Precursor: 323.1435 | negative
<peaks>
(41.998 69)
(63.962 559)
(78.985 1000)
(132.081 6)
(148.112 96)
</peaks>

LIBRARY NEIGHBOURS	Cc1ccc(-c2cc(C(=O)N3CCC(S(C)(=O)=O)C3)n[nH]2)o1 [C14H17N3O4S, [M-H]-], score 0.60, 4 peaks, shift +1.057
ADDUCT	[M-H]-
CANDIDATE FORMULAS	C16H24N2O3S (0.0 ppm), C14H26FO5P (+1.8 ppm), C9H18F6N6 (+3.3 ppm); 19 CHNOPSFCl formulas within 5 ppm
FORMULA	C16H24N2O3S
FRAGMENTS	78.985 CH3O2S-; 63.962 O2S-; 41.998 CNO-
GROUPS	sulfone, urea, benzene ring, pyrrolidine
SMILES	CC(C)(C)c1ccc(NC(=O)N2CCC(S(C)(=O)=O)C2)cc1
INSTRUMENT	Orbitrap ID-X
COLLISION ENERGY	60% (normalized)
